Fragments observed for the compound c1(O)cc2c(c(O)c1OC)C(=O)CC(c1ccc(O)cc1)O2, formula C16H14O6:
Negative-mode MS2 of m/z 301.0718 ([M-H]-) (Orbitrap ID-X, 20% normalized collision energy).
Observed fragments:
93.034  2
119.050  2
165.990  6
181.013  10
207.029  4
286.047  68
301.071  100
